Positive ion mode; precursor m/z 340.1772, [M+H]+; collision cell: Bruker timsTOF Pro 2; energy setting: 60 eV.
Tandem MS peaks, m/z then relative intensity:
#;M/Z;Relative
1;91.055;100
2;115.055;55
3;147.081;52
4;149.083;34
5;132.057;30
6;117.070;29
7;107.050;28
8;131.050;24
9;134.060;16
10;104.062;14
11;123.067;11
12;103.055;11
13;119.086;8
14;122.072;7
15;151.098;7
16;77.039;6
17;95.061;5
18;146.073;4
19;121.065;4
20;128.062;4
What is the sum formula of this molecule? C18H21N5O2
Compound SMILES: CCc1nn(C)c2[nH]nc(NC(=O)C3CCc4ccc(OC)cc43)c12
